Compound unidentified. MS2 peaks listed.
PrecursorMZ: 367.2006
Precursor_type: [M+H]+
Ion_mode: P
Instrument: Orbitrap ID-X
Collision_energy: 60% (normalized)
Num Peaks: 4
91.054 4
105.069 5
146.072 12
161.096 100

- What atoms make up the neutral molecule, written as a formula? C22H26N2O3
- Does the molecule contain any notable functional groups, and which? amide, lactam, methoxy, benzene ring
- Assigned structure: COc1ccc(NC(=O)c2ccc(C(C)(C)C)cc2)cc1N1CCCC1=O
